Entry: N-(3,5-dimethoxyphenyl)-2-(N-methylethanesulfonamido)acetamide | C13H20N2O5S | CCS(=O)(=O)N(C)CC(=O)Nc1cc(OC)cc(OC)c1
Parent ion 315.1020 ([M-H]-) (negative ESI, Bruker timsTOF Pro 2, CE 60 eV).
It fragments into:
[164.0356,66%] = C8H6NO3-
[152.0729,8%] = C8H10NO2-
[149.0120,100%]
[137.0485,60%] = C7H7NO2-
[122.0249,14%]
[121.0170,15%]
[107.0390,2%] = C6H5NO-
[94.0301,13%]
[93.0229,7%]
[63.9635,8%] = O2S-
